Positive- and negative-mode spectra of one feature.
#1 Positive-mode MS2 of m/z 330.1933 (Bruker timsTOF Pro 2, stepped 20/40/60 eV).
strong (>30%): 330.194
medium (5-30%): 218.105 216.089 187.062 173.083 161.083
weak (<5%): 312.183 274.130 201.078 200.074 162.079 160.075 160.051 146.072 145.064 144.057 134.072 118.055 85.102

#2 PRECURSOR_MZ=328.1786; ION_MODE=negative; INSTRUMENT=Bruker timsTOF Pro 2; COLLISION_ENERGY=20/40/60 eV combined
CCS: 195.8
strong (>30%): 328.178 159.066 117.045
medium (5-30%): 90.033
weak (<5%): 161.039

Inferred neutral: 329.1860 from 330.1933 as [M+H]+, 329.1859 from 328.1786 as [M-H]-
formula	C17H23N5O2
fragments	from the [M+H]+ precursor, 218.105 C10H12N5O+; 216.089 C10H10N5O+; 187.062 C9H7N4O+; 173.083 C9H9N4+; 161.083 C8H9N4+
smiles	CC(C(=O)NCC(=O)Nc1ccc(-n2cncn2)cc1)C(C)(C)C
